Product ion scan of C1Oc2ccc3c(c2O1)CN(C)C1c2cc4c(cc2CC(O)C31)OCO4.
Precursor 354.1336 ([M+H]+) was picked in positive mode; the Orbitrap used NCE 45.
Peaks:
strong (>30%): 247.0755 [C17H11O2+] 275.0704 [C18H11O3+]
medium (5-30%): 135.0441 [C8H7O2+] 161.0598 [C10H9O2+] 163.0390 [C9H7O3+] 188.0708 [C11H10NO2+] 217.0650 [C16H9O+] 265.0860 [C17H13O3+]
weak (<5%): 159.0441 [C10H7O2+] 173.0599 [C11H9O2+] 176.0708 [C10H10NO2+] 189.0703 235.0756 [C16H11O2+] 237.0912 [C16H13O2+] 245.0600 [C17H9O2+] 293.0813 [C18H13O4+] 295.0969 [C18H15O4+] 305.0812 [C19H13O4+] 323.0915 [C19H15O5+]
